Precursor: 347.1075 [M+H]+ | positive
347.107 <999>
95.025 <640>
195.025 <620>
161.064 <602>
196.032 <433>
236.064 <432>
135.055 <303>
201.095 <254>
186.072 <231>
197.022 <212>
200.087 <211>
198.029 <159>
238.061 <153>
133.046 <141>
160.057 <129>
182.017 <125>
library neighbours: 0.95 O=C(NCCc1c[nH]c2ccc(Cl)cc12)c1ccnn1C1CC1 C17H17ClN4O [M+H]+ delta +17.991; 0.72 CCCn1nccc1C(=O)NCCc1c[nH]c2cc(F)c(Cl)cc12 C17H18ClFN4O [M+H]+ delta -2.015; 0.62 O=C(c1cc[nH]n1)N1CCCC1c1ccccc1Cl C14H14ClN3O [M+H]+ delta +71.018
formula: C17H16ClFN4O
fragments: 196.032 C10H8ClFN+, 161.064 C10H8FN+, 135.055 C7H7N2O+, 133.046 C9H6F+, 95.025 C4H3N2O+
groups: amide; benzene ring; indole; pyrazole; aryl fluoride; aryl chloride
smiles: O=C(NCCc1c[nH]c2c(F)cc(Cl)cc12)c1ccnn1C1CC1
name: N-[2-(5-chloro-7-fluoro-1H-indol-3-yl)ethyl]-1-cyclopropyl-1H-pyrazole-5-carboxamide
instrument: Bruker timsTOF Pro 2
collision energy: stepped 20/40/60 eV
ccs: 174.0
